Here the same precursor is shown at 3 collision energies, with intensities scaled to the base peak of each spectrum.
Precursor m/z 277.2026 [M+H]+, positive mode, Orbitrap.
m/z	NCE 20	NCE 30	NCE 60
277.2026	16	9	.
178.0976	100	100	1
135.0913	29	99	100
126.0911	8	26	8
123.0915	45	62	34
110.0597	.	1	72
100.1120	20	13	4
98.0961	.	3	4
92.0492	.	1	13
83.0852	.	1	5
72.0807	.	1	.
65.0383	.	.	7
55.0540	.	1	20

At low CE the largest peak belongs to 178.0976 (C9H12N3O+); by high CE, 135.0913 (C8H11N2+) is largest.
FRAGMENTS	178.0976 C9H12N3O+, 135.0913 C8H11N2+, 126.0911 C7H12NO+, 123.0915 C7H11N2+, 110.0597 C6H8NO+, 100.1120 C6H14N+, 92.0492 C6H6N+, 55.0540 C4H7+
FORMULA	C15H24N4O
SMILES	CN(C)c1ncccc1CNC(=O)N1CCCCCC1
